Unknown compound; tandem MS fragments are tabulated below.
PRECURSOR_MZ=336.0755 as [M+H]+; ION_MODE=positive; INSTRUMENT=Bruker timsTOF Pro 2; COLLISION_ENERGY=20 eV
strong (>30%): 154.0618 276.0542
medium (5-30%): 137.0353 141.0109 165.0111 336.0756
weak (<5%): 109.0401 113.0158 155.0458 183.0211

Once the [M+H]+ adduct is accounted for, M = 336.0755 - 1.0073 = 335.0682 Da.
Formula: C15H14ClN3O4, +2.8 ppm, RDBE 10 (one of 88 candidates at 10 ppm).
Annotated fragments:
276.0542 C13H11ClN3O2+, loss of acetic acid (C2H4O2)
183.0211 C9H8ClO2+, loss of C6H7N3O2
165.0111 C9H6ClO+, loss of C6H9N3O3
154.0618 C6H8N3O2+, loss of C9H7ClO2
137.0353 C6H5N2O2+, loss of C9H10ClNO2
Pretty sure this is COc1ccc(C(=O)NC(CC(=O)O)c2cccc(Cl)c2)nn1 - formula checks out as C15H14ClN3O4.
